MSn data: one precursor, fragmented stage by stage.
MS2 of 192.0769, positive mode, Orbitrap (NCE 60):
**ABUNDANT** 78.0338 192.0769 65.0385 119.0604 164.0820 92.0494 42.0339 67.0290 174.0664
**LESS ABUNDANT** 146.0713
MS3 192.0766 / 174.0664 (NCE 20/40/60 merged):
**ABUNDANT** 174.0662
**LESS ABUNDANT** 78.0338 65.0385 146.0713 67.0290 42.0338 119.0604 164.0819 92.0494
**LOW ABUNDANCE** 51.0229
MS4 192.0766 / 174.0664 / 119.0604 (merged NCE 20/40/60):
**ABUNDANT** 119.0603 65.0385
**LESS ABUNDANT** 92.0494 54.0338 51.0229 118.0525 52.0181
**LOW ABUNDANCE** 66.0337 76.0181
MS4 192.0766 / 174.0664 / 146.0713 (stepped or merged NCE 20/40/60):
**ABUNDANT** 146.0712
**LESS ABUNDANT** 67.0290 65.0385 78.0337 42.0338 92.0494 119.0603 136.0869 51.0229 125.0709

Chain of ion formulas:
C9H10N3O2+, minus H2O gives C9H8N3O+, minus C2HNO gives C7H7N2+
C9H10N3O2+, minus H2O gives C9H8N3O+, minus CO gives C8H8N3+
- By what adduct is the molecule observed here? [M+H]+
- Molecular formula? C9H9N3O2
- Which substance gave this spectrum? 5,7-dimethylpyrazolo[1,5-a]pyrimidine-3-carboxylic acid
- SMILES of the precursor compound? Cc1cc(C)n2ncc(C(=O)O)c2n1
